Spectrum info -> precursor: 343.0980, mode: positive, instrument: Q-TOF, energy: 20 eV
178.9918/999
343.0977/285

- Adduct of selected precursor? [M+H]+
- Neutral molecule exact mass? 342.0899
- Which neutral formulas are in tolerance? C13H21Cl2FN2O3 (-1.8 ppm), C13H19N4O3PS (-2.4 ppm), C15H14N6O2S (+2.4 ppm), C14H19ClN4O2S (-2.9 ppm), C7H18F4N6OS2 (-3.6 ppm); 103 CHNOPSFCl formulas within 10 ppm
- What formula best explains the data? C15H14N6O2S
- Annotate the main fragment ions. 178.9918 C7H3N2O2S+
- What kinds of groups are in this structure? amide, piperazine, thiazole, pyrimidine
- Title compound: 6-[4-(pyrazin-2-yl)piperazine-1-carbonyl]-5H-[1,3]thiazolo[3,2-a]pyrimidin-5-one
- SMILES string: O=C(c1cnc2sccn2c1=O)N1CCN(c2cnccn2)CC1
